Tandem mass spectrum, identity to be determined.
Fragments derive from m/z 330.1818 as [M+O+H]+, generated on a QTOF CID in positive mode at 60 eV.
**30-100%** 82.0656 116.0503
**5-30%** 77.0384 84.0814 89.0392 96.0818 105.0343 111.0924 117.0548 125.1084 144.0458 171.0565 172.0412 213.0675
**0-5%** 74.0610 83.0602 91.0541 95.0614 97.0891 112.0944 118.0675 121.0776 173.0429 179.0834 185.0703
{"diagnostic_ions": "77.0384 = phenyl", "formula": "C18H23N3O2", "rdbe": "9", "smiles": "CCN1CCC(N(CC)C(=O)c2coc(-c3ccccc3)n2)C1", "name": "N-ethyl-N-(1-ethylpyrrolidin-3-yl)-2-phenyl-1,3-oxazole-4-carboxamide"}
